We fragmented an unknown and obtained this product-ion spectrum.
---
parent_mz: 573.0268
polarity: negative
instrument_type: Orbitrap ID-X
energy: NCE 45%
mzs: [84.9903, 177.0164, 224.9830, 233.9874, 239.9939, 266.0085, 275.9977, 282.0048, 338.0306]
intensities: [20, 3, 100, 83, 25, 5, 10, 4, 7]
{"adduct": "[M-H]-", "precursor_ion": "C24H18Cl2F3N2O5S-", "fragments": "282.0048 C9H7F3NO4S-; 84.9903 CF3O-", "formula": "C24H19Cl2F3N2O5S", "rdbe": "14", "groups": "alcohol, sulfonamide, benzene ring, indole, trifluoromethyl, aryl chloride", "smiles": "O=S(=O)(NC1COCC(n2c3ccc(Cl)cc3c3cc(Cl)ccc32)C1O)c1ccc(OC(F)(F)F)cc1", "name": "Anticancer agent 7"}
